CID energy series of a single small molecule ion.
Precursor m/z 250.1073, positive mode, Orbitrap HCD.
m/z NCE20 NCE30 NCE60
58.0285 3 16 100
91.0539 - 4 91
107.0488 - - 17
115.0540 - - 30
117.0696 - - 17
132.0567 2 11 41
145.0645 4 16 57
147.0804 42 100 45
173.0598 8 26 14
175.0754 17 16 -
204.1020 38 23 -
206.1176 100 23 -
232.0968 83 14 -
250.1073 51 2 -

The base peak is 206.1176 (C12H16NO2+) when the collision energy is low and 58.0285 (C2H4NO+) when it is high.
adduct: [M+H]+
formula: C13H15NO4
smiles: COc1ccc(C2C(C(=O)O)CC(=O)N2C)cc1
name: 2-(4-methoxyphenyl)-1-methyl-5-oxopyrrolidine-3-carboxylic acid
